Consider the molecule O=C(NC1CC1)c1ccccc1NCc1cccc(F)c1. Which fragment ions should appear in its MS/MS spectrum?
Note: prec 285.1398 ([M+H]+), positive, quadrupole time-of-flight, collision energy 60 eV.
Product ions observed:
m/z 77.0387 intensidad 0.20 <C6H5+>
m/z 83.0293 intensidad 0.25
m/z 89.0386 intensidad 0.03 <C7H5+>
m/z 95.0295 intensidad 0.07 <C6H4F+>
m/z 104.0499 intensidad 0.06 <C7H6N+>
m/z 105.0332 intensidad 0.03 <C7H5O+>
m/z 109.0453 intensidad 1.00 <C7H6F+>
m/z 123.0249 intensidad 0.03
m/z 132.0452 intensidad 0.08 <C8H6NO+>
m/z 180.0815 intensidad 0.02
m/z 183.0610 intensidad 0.09 <C13H8F+>
m/z 198.0720 intensidad 0.04 <C13H9FN+>
m/z 211.0804 intensidad 0.02 <C14H10FN+>
